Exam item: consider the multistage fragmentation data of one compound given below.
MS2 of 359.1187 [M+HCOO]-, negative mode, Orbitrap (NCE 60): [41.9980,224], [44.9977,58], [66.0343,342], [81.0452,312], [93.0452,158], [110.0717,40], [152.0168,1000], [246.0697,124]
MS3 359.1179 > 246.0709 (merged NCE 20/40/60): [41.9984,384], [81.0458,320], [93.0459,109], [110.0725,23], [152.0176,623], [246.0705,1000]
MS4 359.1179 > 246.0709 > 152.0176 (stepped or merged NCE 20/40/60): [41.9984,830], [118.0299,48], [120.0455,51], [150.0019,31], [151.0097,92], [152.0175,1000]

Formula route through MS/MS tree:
C17H19N4O3S- -(C5H7NO2)-> C12H12N3OS- -(C5H6N2)-> C7H6NOS-
{"formula": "C16H18N4OS", "smiles": "[nH]1cncc1CCNC(=O)CC(c1ccsc1)n1cccc1"}
